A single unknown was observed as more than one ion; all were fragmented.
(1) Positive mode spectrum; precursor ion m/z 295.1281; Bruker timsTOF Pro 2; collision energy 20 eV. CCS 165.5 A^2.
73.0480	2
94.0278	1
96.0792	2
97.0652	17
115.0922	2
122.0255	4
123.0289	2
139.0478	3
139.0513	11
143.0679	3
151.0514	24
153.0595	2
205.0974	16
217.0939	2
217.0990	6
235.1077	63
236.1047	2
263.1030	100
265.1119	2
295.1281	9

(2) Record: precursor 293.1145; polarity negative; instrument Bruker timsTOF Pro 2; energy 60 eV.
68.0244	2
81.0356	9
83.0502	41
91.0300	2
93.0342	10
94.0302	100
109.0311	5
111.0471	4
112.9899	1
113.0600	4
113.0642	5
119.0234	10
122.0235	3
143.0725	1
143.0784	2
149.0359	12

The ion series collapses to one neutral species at 294.1208 from 295.1281 as [M+H]+; 294.1218 from 293.1145 as [M-H]-.
{"formula": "C14H18N2O5", "fragments": "from the [M-H]- precursor, 149.0359 C7H5N2O2-, 94.0302 C5H4NO-, 93.0342 C6H5O-, 83.0502 C5H7O-, 81.0356 C5H5O-", "name": "methyl 4-{[(2-hydroxypyridin-3-yl)formamido]methyl}oxane-4-carboxylate", "smiles": "COC(=O)C1(CNC(=O)c2cccnc2O)CCOCC1"}
